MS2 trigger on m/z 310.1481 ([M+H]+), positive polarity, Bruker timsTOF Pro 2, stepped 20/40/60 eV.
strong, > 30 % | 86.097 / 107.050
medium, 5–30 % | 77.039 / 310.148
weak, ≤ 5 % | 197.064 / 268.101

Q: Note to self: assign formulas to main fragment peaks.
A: 268.101 C13H18NO3S+, 197.064 C10H13O2S+, 107.050 C7H7O+, 86.097 C5H12N+, 77.039 C6H5+
Q: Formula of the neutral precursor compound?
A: C16H23NO3S
Q: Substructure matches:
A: amide; benzene ring
Q: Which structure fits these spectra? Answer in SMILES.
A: CCN(C(=O)Cc1ccc(S(=O)(=O)C(C)C)cc1)C1CC1
Q: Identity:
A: N-cyclopropyl-N-ethyl-2-[4-(propane-2-sulfonyl)phenyl]acetamide
